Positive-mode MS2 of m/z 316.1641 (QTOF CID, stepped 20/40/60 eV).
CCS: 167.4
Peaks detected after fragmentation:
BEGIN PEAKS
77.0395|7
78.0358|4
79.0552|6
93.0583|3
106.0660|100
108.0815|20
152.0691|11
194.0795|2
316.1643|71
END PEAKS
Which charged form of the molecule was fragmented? [M+H]+. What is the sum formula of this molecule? C15H20F3N3O. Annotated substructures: amide, secondary amine, pyridine, piperidine, trifluoromethyl. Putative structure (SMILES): CC(=O)N1CC(NCc2cccnc2C)CCC1C(F)(F)F.
